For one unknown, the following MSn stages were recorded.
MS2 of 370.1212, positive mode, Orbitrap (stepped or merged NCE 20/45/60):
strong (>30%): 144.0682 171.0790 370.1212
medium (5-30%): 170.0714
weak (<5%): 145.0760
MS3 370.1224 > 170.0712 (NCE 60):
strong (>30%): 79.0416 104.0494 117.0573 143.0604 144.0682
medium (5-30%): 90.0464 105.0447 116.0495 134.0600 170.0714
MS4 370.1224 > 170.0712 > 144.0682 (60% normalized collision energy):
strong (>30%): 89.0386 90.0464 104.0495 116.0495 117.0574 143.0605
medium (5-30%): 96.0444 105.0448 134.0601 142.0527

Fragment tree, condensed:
C19H20N3O3S+ -(C9H12O3S)-> C10H8N3+ -(CN)-> C9H8N2+
1. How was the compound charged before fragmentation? [M+H]+
2. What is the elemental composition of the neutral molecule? C19H19N3O3S
3. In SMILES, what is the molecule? CCCOc1ccc(S(=O)(=O)Nc2cccc(-c3cccnc3)n2)cc1
